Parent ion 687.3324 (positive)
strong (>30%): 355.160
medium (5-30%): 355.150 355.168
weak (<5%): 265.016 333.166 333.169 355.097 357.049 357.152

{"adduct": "[2M+Na]+", "formula": "C14H20N8O2", "precursor_ion": "C28H40N16NaO4+", "instrument": "Bruker timsTOF Pro 2", "collision_energy": "20/40/60 eV combined"}
